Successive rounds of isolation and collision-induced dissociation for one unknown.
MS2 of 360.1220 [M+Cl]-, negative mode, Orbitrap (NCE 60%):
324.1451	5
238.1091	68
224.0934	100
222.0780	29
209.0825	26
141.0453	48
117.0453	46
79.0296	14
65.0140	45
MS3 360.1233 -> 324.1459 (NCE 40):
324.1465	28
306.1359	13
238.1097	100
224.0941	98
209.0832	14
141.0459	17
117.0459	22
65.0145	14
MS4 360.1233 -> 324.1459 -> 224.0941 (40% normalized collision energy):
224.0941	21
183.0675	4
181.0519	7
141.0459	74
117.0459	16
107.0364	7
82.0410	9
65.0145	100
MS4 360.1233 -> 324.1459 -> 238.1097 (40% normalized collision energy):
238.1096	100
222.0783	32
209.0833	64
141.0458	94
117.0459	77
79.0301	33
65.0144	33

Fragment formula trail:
C17H19ClN5O2- -(ClH)-> C17H18N5O2- -(C5H8O2)-> C12H10N5-
C17H19ClN5O2- -(ClH)-> C17H18N5O2- -(C4H6O2)-> C13H12N5-
{"formula": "C17H19N5O2", "smiles": "Cc1nc(NCC2(O)CCOC2)c2cnn(-c3ccccc3)c2n1"}
